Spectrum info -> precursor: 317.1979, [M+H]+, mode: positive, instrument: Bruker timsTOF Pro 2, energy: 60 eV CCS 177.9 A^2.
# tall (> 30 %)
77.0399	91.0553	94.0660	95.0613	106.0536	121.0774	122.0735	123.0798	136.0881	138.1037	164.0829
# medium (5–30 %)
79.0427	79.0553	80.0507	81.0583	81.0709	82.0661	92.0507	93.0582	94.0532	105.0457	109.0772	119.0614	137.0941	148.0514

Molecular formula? C17H24N4O2. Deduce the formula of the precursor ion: C17H25N4O2+. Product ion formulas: 164.0829 C8H10N3O+; 138.1037 C7H12N3+; 121.0774 C7H9N2+. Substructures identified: urea; pyridine. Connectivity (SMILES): CN(C)c1ccc(NC(=O)NC2C3CCOC3C23CCC3)nc1.
